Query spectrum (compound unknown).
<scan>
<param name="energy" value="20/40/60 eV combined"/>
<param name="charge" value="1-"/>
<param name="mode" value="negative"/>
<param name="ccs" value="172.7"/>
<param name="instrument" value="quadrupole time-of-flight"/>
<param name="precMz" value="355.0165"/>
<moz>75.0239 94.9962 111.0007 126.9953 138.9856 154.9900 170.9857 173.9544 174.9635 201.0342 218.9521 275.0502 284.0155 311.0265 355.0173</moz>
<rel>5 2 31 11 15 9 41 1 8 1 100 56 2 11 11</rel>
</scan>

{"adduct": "[M-H]-", "formula": "C14H13ClN2O5S", "groups": "carboxylic acid, aniline nitrogen, sulfonamide, benzene ring, aryl chloride", "smiles": "Cc1noc(C2CC2)c1NS(=O)(=O)c1ccc(C(=O)O)c(Cl)c1"}
